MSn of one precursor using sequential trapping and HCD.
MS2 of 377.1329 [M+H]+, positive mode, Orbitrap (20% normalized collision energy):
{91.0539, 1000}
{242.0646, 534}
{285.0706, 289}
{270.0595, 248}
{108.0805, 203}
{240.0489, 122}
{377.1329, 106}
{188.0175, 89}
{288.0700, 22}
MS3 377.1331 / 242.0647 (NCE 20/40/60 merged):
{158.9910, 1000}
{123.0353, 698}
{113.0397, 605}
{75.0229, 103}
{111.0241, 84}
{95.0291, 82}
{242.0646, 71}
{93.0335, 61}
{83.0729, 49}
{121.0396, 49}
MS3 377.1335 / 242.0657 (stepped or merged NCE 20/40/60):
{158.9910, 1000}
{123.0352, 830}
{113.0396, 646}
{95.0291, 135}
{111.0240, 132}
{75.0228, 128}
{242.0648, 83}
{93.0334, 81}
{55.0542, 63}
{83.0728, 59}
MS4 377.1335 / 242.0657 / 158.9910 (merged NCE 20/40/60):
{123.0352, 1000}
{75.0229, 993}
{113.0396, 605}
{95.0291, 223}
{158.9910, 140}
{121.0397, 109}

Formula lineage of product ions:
C19H22FN2O3S+, minus C8H9NO gives C11H13FNO2S+, minus C5H9N gives C6H4FO2S+
{"formula": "C19H21FN2O3S", "smiles": "O=C(NCc1ccccc1)C1CCN(S(=O)(=O)c2ccccc2F)CC1"}
